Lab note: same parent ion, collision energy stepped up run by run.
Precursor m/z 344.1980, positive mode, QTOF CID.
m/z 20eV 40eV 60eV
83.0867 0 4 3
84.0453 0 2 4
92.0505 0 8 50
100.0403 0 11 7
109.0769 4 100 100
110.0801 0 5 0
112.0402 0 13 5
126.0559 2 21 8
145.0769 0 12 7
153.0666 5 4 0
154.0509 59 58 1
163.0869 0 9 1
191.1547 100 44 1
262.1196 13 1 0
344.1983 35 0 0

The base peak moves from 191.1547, C12H19N2+, at the lowest energy to 109.0769, C6H9N2+, at the highest.
{"adduct": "[M+H]+", "formula": "C19H25N3O3", "smiles": "Cc1ccc(N(C(=O)CCN2C(=O)CCC2=O)C2CCCCC2)nc1", "name": "N-cyclohexyl-3-(2,5-dioxopyrrolidin-1-yl)-N-(5-methylpyridin-2-yl)propanamide"}
